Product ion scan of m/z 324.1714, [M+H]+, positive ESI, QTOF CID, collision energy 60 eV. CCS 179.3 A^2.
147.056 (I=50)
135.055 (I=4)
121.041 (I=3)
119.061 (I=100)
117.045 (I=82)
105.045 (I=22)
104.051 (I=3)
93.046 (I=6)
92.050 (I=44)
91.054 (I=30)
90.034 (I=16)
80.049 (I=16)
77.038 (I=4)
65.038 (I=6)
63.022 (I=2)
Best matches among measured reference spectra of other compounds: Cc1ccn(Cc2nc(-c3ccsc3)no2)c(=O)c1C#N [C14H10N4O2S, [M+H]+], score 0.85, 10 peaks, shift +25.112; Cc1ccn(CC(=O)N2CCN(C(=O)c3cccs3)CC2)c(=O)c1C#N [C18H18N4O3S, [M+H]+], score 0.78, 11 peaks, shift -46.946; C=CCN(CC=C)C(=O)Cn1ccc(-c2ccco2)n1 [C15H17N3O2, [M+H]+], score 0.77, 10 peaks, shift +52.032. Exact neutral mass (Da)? 323.1634. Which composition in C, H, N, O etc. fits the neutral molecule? C19H21N3O2. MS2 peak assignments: 147.056 C8H7N2O+, 119.061 C7H7N2+, 117.045 C7H5N2+. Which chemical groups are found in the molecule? amide; nitrile; benzene ring; pyridine. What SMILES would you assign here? Cc1ccn(CC(=O)NCC(C)(C)c2ccccc2)c(=O)c1C#N.
